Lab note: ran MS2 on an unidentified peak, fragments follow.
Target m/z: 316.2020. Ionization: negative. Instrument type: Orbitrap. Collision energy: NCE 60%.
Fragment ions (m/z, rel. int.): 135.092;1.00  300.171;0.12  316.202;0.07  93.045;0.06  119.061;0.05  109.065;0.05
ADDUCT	[M-H]-
FORMULA	C18H27N3O2
RDBE	7
SMILES	CC(C)c1cncc(NC(=O)C2CCC(C(=O)N(C)C)CC2)c1
